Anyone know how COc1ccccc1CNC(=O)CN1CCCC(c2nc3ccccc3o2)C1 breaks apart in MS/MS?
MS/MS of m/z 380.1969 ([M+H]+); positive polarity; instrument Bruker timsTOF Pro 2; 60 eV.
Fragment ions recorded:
146.0609[999]
91.0544[402]
172.0766[365]
96.0810[260]
215.1188[115]
121.0653[79]
186.0916[78]
170.0605[55]
144.0810[41]
132.0449[41]
Collision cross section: 196.7
